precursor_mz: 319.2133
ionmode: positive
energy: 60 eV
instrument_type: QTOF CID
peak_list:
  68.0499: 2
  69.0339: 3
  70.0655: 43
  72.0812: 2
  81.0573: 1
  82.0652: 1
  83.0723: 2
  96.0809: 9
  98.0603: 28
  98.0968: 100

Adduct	[M+H]+
Neutral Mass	318.2056
Precursor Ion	C17H27N4O2+
Fragments	98.0968 C6H12N+; 98.0603 C5H8NO+; 70.0655 C4H8N+
Formula	C17H26N4O2
Rdbe	7
Groups	amide, tertiary amine, piperidine, piperazine
Smiles	C1CC1c1ncoc1C(=O)N1CCN(C2CCCN(C)C2)CC1
